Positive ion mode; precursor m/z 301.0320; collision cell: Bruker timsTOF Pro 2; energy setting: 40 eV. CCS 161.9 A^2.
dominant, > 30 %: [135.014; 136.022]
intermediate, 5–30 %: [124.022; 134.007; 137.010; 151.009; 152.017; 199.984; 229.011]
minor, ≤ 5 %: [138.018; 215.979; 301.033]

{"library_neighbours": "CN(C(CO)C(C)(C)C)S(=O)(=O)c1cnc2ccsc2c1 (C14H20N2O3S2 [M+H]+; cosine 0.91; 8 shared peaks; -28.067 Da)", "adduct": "[M+H]+", "formula": "C11H12N2O4S2", "precursor_ion": "C11H13N2O4S2+", "smiles": "c12cc(S(=O)(=O)N(C)C(C)C(=O)O)cnc1ccs2"}
